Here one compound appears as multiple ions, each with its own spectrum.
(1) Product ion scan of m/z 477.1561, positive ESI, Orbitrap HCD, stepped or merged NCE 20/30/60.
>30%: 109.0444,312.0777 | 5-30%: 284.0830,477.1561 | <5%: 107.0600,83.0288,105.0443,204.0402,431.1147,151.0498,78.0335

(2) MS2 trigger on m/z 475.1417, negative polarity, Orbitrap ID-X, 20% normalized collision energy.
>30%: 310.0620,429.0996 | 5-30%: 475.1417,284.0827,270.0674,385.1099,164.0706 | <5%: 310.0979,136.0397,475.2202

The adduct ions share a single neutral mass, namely 476.1488 from 477.1561 as [M+H]+; 476.1490 from 475.1417 as [M-H]-.
Question: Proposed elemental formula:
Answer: C25H21FN4O5
Question: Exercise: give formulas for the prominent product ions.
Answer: from the [M-H]- precursor, 429.0996 C23H14FN4O4-
Question: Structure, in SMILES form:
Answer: CCOC(=O)c1ccccc1NC(=O)Cn1c(=O)n(Cc2ccc(F)cc2)c(=O)c2ncccc21
